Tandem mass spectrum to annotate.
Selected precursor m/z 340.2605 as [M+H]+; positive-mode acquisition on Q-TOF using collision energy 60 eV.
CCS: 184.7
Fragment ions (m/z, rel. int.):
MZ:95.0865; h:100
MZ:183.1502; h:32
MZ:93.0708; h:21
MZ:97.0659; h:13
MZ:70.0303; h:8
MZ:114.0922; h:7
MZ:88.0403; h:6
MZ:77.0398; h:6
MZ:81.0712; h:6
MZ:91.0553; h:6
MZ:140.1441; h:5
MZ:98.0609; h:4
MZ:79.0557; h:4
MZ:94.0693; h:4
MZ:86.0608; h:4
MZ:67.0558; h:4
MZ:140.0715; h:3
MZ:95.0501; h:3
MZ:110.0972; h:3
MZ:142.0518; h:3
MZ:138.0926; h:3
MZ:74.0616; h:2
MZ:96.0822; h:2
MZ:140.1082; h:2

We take [M+H]+, so the intact neutral weighs 340.2605 - 1.0073 = 339.2532 Da.
Even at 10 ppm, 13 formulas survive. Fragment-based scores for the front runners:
C18H33N3O3 +3.0 ppm, 90%
C16H30FN7 -4.3 ppm, 72%
C11H30FN9O2 +7.6 ppm, 13%
C23H33NO -8.8 ppm, 73%
Note: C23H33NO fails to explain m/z 183.1502, but C18H33N3O3 accounts for it as C10H19N2O+.
Best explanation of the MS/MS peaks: C18H33N3O3 (+3.0 ppm, RDBE 4).
Fragment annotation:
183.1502 C10H19N2O+, loss of C8H15NO2
97.0659 C6H9O+, loss of C12H25N3O2
95.0865 C7H11+, loss of C11H23N3O3
93.0708 C7H9+, loss of C11H25N3O3
70.0303 C3H4NO+, loss of C15H30N2O2
Substructures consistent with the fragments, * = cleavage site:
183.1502 *C(=O)NCC1(CN(C)C)CCCC1
97.0659 *CC1(*)CCOC1C
95.0865 *CC1(C*)CCCC1
93.0708 *CC1(C*)CCCC1
Correct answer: CC1OCCC12CN(C(=O)NCC1(CN(C)C)CCCC1)CCO2 with formula C18H33N3O3
